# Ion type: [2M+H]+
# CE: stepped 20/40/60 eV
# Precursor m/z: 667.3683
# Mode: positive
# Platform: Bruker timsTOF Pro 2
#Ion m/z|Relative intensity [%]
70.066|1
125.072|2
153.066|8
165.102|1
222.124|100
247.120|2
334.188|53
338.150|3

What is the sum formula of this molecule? C16H23N5O3
Output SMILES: CC(C)c1nc(C2CCCN2Cc2cc(=O)n(C)c(=O)n2C)no1
